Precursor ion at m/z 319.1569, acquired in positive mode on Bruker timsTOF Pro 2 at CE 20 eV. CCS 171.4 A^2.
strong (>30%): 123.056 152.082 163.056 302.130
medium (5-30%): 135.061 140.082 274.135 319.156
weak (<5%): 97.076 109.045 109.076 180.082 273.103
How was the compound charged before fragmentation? [M+H]+. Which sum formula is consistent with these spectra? C16H19FN4O2. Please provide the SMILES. Cc1cc(C(=O)NCC(Cc2ccc(F)cc2)C(N)=O)n(C)n1. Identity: 3-[(1,3-dimethyl-1H-pyrazol-5-yl)formamido]-2-[(4-fluorophenyl)methyl]propanamide.
